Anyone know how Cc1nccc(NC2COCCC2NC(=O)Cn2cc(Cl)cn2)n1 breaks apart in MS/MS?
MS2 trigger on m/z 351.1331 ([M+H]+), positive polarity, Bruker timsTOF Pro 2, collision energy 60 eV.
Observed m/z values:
```text
110.0720;100,
115.0065;85,
93.0455;71,
83.0491;52,
122.0719;45,
134.0717;38,
136.0880;35,
162.1034;26,
95.0609;24,
174.1029;19,
69.0452;19
```
